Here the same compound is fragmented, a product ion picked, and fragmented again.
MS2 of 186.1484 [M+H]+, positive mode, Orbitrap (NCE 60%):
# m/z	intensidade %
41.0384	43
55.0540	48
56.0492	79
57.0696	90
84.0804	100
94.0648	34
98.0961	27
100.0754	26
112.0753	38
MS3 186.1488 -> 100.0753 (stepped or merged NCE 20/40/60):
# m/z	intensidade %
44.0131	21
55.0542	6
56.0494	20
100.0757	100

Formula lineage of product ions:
C10H20NO2+ -(C5H10O)-> C5H10NO+
1. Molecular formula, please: C10H19NO2
2. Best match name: 1-isobutylpiperidine-4-carboxylic acid
3. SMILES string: CC(C)CN1CCC(C(=O)O)CC1
